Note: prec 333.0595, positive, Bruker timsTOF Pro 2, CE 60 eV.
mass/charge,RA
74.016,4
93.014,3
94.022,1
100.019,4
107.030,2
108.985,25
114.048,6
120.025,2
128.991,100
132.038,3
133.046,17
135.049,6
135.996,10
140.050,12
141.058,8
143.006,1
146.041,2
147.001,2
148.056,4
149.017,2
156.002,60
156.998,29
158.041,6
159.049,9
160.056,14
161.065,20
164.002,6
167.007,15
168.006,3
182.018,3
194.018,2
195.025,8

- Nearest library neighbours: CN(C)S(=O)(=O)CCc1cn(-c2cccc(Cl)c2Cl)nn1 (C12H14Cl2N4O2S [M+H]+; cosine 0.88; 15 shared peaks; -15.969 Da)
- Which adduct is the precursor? [M+H]+
- From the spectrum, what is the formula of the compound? C12H14ClFN4O2S
- Report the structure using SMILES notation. c1ccc(Cl)c(F)c1-n1cc(CCS(=O)(=O)N(C)C)nn1
